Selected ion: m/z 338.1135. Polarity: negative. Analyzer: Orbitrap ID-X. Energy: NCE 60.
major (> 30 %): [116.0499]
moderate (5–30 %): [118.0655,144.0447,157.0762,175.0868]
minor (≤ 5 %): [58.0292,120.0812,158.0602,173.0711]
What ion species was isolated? [M-H]-. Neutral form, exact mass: 339.1219. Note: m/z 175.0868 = C10H11N2O-. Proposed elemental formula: C18H17N3O4. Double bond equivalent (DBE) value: 12. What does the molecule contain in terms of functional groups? amide, urea, benzene ring. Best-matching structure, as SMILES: CNC(=O)C1Cc2ccccc2N1C(=O)Nc1ccc2c(c1)OCO2.
